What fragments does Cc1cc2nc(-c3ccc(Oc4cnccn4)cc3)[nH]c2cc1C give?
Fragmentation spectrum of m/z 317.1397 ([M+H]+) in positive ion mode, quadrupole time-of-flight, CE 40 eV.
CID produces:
91.055/0.022
93.071/0.047
120.081/0.193
121.040/0.023
221.108/0.052
222.115/0.074
247.111/0.071
248.119/0.062
262.135/0.136
273.114/0.074
274.122/0.239
289.146/1.000
317.141/0.091
